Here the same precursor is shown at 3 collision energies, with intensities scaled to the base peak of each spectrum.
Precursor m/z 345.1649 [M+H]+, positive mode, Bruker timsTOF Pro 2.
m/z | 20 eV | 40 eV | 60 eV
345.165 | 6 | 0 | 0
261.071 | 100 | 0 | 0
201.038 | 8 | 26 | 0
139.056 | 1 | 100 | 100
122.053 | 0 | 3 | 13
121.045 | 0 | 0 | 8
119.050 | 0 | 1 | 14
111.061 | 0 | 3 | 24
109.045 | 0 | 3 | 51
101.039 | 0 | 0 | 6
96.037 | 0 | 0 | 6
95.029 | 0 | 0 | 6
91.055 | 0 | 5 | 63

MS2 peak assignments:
261.071 C10H14FN2O3S+, 201.038 C9H10FO2S+, 122.053 C8H7F+, 109.045 C7H6F+, 91.055 C7H7+
Give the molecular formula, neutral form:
C16H25FN2O3S
What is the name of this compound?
1-[1-(3-fluoro-4-methanesulfonylphenyl)ethyl]-3-(3-methylpentan-3-yl)urea
Q: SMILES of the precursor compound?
CCC(C)(CC)NC(=O)NC(C)c1ccc(S(C)(=O)=O)c(F)c1
